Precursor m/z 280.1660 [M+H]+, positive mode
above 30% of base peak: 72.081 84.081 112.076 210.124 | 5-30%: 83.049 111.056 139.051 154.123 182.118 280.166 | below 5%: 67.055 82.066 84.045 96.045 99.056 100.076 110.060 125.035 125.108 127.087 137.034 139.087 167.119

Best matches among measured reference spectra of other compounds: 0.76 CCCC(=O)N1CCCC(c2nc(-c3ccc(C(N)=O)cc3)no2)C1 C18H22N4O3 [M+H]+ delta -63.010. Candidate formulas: C14H21N3O3 (+1.5 ppm), C12H23F2N3S (+2.3 ppm), C11H22FN3O4 (-2.5 ppm), C12H18FN7 (-7.3 ppm), C14H24ClF2N (+7.8 ppm); 10 CHNOPSFCl formulas within 10 ppm. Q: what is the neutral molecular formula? C14H21N3O3. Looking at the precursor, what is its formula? C14H22N3O3+. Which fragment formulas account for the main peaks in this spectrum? 210.124 C10H16N3O2+; 84.081 C5H10N+; 72.081 C4H10N+. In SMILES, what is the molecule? Cc1cc(NC(=O)CN(CC2CCOC2)C2CC2)no1. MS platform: Bruker timsTOF Pro 2. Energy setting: 20/40/60 eV combined. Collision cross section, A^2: 166.3.
